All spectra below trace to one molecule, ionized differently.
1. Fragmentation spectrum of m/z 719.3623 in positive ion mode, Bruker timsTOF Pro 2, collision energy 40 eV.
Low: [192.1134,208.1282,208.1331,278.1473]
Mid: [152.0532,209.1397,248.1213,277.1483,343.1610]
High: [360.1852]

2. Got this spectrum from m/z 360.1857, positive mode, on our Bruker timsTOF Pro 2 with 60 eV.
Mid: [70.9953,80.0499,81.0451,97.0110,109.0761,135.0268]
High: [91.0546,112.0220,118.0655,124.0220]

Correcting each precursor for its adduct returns 359.1775 from 719.3623 as [2M+H]+; 359.1784 from 360.1857 as [M+H]+.
{"formula": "C18H25N5OS", "fragments": "from the [M+H]+ precursor, 135.0268 C8H7S+, 124.0220 C6H6NS+, 118.0655 C8H8N+, 112.0220 C5H6NS+, 109.0761 C6H9N2+", "name": "(5R,6S)-5-{[(2-cyclobutyl-1,3-thiazol-5-yl)methyl]amino}-6-(1-ethyl-1H-pyrazol-4-yl)piperidin-2-one", "smiles": "CCn1cc(C2NC(=O)CCC2NCc2cnc(C3CCC3)s2)cn1"}
